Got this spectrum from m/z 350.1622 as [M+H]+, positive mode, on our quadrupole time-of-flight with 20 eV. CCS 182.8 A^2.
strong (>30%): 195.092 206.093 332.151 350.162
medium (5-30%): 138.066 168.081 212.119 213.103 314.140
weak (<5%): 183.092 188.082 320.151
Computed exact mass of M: 349.1539. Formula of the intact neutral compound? C19H19N5O2. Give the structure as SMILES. Cc1cc(C(=O)NC2CCOC2c2ccnn2-c2ccccc2)ncn1.
